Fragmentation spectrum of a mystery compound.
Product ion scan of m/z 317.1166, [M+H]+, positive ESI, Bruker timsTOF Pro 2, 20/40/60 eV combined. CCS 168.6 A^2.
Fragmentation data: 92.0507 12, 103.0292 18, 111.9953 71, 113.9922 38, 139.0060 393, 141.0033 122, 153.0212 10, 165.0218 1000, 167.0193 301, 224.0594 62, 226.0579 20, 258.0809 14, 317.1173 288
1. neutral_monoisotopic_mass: 316.1091
2. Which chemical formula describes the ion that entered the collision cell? C16H18ClN4O+
3. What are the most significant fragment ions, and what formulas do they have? 224.0594 C10H11ClN3O+, 165.0218 C8H6ClN2+
4. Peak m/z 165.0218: C8H6ClN2+
5. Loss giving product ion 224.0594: C6H7N
6. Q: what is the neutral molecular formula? C16H17ClN4O
7. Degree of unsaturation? 10
8. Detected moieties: alcohol, tertiary amine, pyridine, imidazole, aryl chloride
9. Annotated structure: OCCN(Cc1cccnc1)Cc1cn2cc(Cl)ccc2n1
